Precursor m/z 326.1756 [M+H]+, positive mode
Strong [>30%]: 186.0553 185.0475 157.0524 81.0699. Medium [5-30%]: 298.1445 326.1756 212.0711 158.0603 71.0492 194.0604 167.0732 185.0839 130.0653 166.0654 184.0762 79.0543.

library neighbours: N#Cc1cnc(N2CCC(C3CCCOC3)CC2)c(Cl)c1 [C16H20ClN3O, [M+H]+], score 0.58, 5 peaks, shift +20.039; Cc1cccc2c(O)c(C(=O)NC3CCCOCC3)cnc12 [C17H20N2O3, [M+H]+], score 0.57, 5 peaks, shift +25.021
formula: C20H23NO3
fragments: 298.1445 C18H20NO3+; 212.0711 C13H10NO2+; 186.0553 C11H8NO2+; 185.0475 C11H7NO2+; 158.0603 C10H8NO+; 157.0524 C10H7NO+; 81.0699 C6H9+; 71.0492 C4H7O+
neutral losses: C2H4 (ethylene) to 298.1445
class: Quinolines and derivatives / Quinolones and derivatives
smiles: COC1CCC(C(=O)c2ccc3nc4c(cc3c2)CCCO4)CC1
instrument: Orbitrap ID-X
collision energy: NCE 60
